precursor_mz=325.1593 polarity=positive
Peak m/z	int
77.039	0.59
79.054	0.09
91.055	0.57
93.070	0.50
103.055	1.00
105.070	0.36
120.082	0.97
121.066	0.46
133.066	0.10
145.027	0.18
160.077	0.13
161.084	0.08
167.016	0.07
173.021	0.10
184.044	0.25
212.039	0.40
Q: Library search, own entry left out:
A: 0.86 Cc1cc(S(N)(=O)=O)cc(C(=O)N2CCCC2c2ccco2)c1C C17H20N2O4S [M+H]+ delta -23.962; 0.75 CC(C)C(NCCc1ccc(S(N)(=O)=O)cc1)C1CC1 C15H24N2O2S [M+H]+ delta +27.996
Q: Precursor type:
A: [M+H]+
Q: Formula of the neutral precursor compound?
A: C16H24N2O3S
Q: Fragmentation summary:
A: 212.039 C9H10NO3S+, 184.044 C8H10NO2S+, 121.066 C8H9O+, 120.082 C8H10N+, 105.070 C8H9+, 103.055 C8H7+, 93.070 C7H9+, 77.039 C6H5+
Q: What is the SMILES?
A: Cc1cc(S(N)(=O)=O)cc(C(=O)N2CCCCCC2C)c1C
Q: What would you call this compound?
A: 3,4-dimethyl-5-(2-methylazepane-1-carbonyl)benzene-1-sulfonamide
Q: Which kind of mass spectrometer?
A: Bruker timsTOF Pro 2
Q: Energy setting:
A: 60 eV
